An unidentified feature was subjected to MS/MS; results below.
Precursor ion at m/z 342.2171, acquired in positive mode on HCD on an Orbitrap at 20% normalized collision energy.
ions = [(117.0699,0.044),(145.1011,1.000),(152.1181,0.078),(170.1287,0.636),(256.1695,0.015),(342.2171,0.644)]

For [M+H]+ the neutral molecule weighs 342.2171 - 1.0073 = 341.2098.
Filtering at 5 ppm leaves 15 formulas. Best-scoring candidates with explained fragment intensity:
C10H25F2N9O2 -0.3 ppm, 93%
C20H27N3O2 -1.5 ppm, 100%
C13H24FN9O +3.0 ppm, 100%
C17H28FN3O3 -4.8 ppm, 99%
Equal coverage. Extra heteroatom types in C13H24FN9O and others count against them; C20H27N3O2 stands (-1.5 ppm, RDBE 9).
Assign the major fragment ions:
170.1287 C8H16N3O+, loss of C12H12O
152.1181 C8H14N3+, loss of C12H14O2
145.1011 C11H13+, loss of C9H15N3O2
117.0699 C9H9+, loss of C11H19N3O2
Substructure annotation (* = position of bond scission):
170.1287 *N1CCCC(N2CCNC2=O)C1
145.1011 *C1(c2ccccc2C)CCC1
The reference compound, Cc1ccccc1C1(C(=O)N2CCCC(N3CCNC3=O)C2)CCC1, has the formula C20H27N3O2.
